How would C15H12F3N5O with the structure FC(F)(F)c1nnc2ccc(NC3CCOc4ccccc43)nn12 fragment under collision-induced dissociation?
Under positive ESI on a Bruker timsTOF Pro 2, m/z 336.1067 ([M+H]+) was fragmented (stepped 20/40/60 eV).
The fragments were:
77.0394|3
79.0549|3
103.0548|3
105.0704|19 [C8H9+]
133.0652|18 [C9H9O+]
156.0373|2
184.0435|14 [C6H4F2N5+]
204.0503|100 [C6H5F3N5+]
336.1076|23 [C15H13F3N5O+]
CCS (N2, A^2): 175.8
